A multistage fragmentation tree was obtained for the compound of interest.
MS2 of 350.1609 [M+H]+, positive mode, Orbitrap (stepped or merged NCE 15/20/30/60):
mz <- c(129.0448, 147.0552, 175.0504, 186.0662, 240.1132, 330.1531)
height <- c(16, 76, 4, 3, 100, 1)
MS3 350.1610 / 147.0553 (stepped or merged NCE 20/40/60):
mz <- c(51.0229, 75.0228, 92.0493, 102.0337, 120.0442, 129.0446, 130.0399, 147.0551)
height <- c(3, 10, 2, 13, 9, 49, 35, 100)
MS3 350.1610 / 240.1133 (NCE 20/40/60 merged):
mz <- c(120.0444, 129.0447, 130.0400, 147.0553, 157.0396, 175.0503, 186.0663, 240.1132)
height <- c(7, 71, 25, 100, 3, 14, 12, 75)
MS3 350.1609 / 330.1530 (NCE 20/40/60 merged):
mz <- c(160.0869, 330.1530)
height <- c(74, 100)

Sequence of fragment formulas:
C19H20N5O2+, minus C11H13N3O gives C8H7N2O+
C19H20N5O2+, minus C5H6N2O gives C14H14N3O+
Question: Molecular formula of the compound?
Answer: C19H19N5O2
Question: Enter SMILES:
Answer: Cc1ccc(OC2CCCN(C(=O)c3cnc4ccccc4n3)C2)nn1
